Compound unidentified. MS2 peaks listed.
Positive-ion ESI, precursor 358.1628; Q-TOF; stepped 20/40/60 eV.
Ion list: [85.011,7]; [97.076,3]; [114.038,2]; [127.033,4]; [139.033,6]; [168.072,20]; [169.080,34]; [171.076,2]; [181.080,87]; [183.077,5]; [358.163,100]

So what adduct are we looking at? [M+H]+. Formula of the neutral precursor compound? C16H27N3O2S2. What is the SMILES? O=S(=O)(CC1CCCCC1)NCCc1csc(N2CCCC2)n1.
